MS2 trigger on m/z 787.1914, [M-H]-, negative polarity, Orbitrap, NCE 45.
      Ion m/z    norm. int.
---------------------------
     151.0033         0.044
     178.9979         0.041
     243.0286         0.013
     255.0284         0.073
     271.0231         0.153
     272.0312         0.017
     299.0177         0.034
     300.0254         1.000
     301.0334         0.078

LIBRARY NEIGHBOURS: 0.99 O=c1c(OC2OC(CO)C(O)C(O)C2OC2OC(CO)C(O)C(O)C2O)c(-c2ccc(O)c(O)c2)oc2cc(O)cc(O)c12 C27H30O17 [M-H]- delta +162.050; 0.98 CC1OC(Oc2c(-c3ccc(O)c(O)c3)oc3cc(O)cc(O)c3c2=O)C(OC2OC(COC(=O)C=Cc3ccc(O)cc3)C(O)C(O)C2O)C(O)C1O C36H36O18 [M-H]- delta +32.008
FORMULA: C33H40O22
PRECURSOR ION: C33H39O22-
DIAGNOSTIC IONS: 151.0033 = flavonoid A-ring RDA ion (1,3A-)
NP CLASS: Shikimates and Phenylpropanoids; Flavonoids
SMILES: OCC1OC(OC2C(OC3C(Oc4c(-c5ccc(O)c(O)c5)oc5cc(O)cc(O)c5c4=O)OC(CO)C(O)C3O)OC(CO)C(O)C2O)C(O)C(O)C1O
MAIN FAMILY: Fabaceae
